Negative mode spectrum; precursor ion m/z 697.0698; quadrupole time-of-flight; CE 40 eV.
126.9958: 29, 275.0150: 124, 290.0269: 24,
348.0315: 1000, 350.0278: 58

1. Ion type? [2M-H]-
2. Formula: C13H16ClNO6S
3. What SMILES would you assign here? O=C(O)CNS(=O)(=O)c1cc(Cl)ccc1OCC1CCOC1
